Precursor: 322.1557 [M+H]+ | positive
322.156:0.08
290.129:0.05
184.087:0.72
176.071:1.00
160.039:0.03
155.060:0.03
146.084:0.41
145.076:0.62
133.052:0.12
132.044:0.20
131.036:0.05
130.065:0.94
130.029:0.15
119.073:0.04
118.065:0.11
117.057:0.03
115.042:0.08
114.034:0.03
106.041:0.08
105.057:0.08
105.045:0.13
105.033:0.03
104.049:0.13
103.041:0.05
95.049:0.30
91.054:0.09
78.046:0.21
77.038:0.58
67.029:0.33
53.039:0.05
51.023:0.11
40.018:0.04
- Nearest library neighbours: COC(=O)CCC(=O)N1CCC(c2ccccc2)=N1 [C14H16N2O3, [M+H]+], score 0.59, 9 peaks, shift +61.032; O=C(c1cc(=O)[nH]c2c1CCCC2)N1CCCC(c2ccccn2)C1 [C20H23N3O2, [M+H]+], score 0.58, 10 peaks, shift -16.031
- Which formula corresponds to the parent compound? C19H19N3O2
- Peak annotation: 184.087 C11H10N3+; 176.071 C10H10NO2+; 130.065 C9H8N+
- Annotated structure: N1=C(c2ccccc2)CCN1C(C#N)c1ccc(OC)c(OC)c1
- MS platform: Orbitrap ID-X, MSn scans merged into one pseudo-MS2
- Collision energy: merged NCE 15/20/40/60
